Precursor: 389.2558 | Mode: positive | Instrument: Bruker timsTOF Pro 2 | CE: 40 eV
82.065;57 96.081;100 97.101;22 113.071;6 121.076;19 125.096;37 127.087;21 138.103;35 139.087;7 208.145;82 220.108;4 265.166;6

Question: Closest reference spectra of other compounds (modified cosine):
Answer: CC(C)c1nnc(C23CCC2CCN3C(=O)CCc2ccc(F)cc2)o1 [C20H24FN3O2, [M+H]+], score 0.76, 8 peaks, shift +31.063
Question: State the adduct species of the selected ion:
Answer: [M+H]+
Question: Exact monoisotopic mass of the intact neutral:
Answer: 388.2474
Question: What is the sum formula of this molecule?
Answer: C21H32N4O3
Question: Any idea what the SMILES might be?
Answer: CC(C)c1nnc(C23CCC2CCN3C(=O)CNC(=O)CC2CCCCC2)o1
